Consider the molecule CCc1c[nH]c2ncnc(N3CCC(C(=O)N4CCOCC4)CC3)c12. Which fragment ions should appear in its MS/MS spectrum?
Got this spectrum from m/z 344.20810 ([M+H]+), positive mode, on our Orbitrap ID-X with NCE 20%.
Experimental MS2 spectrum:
344.20740 (100, C18H26N5O2+), 257.13927 (13, C14H17N4O+), 206.12860 (13), 191.10619 (4), 154.04921 (5), 101.10684 (3), 81.06952 (2, C6H9+)
